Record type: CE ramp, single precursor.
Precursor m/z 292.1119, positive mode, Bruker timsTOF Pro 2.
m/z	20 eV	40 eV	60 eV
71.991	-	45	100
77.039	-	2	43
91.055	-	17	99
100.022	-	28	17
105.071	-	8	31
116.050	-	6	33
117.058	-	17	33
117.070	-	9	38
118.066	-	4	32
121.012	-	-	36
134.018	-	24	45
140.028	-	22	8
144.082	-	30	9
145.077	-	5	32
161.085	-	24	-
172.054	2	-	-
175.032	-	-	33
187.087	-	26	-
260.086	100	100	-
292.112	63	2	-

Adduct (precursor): [M+H]+. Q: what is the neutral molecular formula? C14H17N3O2S. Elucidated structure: COCc1nsc(N2CCOC(c3ccccc3)C2)n1. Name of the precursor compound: 4-[3-(methoxymethyl)-1,2,4-thiadiazol-5-yl]-2-phenylmorpholine.
